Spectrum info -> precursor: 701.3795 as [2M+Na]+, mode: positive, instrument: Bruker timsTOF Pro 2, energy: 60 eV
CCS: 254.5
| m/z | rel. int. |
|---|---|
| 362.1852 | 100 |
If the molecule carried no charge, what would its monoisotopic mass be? 339.1947. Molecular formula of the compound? C20H25N3O2.
